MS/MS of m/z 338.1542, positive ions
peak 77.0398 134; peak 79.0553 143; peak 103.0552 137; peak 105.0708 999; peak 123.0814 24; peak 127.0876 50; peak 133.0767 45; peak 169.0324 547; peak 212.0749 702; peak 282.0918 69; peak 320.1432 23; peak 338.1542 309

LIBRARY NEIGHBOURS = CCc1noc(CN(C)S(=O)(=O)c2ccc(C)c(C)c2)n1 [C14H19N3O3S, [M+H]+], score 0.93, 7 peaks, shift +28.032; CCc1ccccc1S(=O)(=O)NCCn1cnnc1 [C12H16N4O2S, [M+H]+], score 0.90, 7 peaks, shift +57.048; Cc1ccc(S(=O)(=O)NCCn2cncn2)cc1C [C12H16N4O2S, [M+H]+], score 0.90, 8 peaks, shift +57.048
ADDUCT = [M+H]+
FORMULA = C16H23N3O3S
FRAGMENTS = 282.0918 C12H16N3O3S+, 212.0749 C10H14NO2S+, 169.0324 C8H9O2S+, 133.0767 C8H9N2+, 127.0876 C6H11N2O+, 105.0708 C8H9+, 103.0552 C8H7+, 77.0398 C6H5+
SMILES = N(C(C)c1nc(C(C)(C)C)no1)S(=O)(=O)c1ccc(C)c(C)c1
INSTRUMENT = Bruker timsTOF Pro 2
COLLISION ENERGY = stepped 20/40/60 eV
CCS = 181.8
